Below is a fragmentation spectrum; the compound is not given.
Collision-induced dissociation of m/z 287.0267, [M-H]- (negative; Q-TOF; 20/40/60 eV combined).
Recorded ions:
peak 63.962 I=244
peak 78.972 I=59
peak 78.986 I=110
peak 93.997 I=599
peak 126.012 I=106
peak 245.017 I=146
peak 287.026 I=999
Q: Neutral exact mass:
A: 288.0335
Q: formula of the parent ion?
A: C11H12ClN2O3S-
Q: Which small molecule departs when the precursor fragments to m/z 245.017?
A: C2H2O
Q: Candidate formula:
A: C11H13ClN2O3S
Q: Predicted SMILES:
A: CS(=O)(=O)NC1CC(=O)N(c2ccccc2Cl)C1
Q: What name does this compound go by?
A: N-[1-(2-chlorophenyl)-5-oxopyrrolidin-3-yl]methanesulfonamide
